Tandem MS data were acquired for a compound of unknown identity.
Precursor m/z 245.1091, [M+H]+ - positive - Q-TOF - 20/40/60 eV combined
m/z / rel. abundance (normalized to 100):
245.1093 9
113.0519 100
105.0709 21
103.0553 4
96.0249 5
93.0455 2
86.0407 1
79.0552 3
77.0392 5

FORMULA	C14H13FN2O
GROUPS	amide, benzene ring, pyridine, aryl fluoride
NAME	N-(3-fluoropyridin-4-yl)-2-phenylpropanamide
SMILES	CC(C(=O)Nc1ccncc1F)c1ccccc1
